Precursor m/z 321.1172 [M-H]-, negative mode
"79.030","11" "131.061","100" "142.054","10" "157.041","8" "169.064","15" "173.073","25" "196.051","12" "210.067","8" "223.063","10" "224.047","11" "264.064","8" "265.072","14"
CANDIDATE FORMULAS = C15H16F2N4O2 (+1.1 ppm), C10H19F5N4S (-1.8 ppm), C13H21F2N2O3P (-4.1 ppm), C9H19ClN8O3 (-7.4 ppm); 52 CHNOPSFCl formulas within 10 ppm
FORMULA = C15H16F2N4O2
GROUPS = amide, benzene ring, pyrazole
SMILES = CC(=O)Nc1cc(C(=O)Nc2cnn(C)c2C(F)F)ccc1C
INSTRUMENT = Bruker timsTOF Pro 2
COLLISION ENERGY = 60 eV
CCS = 179.2
